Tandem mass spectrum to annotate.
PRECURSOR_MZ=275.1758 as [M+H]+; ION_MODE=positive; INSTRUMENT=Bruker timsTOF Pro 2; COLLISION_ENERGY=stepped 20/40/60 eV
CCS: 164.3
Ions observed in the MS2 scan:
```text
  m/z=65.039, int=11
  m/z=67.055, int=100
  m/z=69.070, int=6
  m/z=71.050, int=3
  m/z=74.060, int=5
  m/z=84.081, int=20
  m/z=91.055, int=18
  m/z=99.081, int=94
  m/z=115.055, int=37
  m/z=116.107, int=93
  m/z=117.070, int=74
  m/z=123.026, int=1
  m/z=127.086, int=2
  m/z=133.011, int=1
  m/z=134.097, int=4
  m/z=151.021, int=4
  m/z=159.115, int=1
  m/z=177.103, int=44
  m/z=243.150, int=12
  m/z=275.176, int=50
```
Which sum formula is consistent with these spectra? C16H22N2O2. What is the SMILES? c1ccc2c(c1)CC(NC(=O)NC(COC)C1CC1)C2.
